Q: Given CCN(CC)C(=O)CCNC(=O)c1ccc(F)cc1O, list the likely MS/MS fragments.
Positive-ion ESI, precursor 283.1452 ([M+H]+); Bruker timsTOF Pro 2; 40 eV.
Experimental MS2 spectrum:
72.0444 2% C3H6NO+; 74.0965 8% C4H12N+; 83.0291 4% C5H4F+; 100.0760 5% C5H10NO+; 111.0243 4% C6H4FO+; 128.1073 22% C7H14NO+; 139.0195 100% C7H4FO2+; 145.1342 3% C7H17N2O+
CCS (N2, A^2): 165.2
